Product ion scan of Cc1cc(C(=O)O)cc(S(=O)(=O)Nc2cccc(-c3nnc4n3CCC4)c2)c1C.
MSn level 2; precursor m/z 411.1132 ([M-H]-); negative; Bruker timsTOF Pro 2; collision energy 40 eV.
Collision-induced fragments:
(199.099 | 100) C11H11N4-
(367.125 | 31) C19H19N4O2S-
(303.162 | 10)
(198.092 | 9)
(221.109 | 3)
(168.025 | 3)
(277.147 | 3)
(173.084 | 2) C9H9N4-
